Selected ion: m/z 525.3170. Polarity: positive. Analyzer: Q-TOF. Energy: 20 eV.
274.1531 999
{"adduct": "[2M+Na]+", "formula": "C13H21N3O2", "fragments": "274.1531 C13H21N3NaO2+"}
